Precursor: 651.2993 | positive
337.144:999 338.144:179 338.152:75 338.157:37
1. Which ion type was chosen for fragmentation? [2M+Na]+
2. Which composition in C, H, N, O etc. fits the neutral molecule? C17H19FN4O
3. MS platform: Bruker timsTOF Pro 2
4. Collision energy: 40 eV
5. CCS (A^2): 266.7
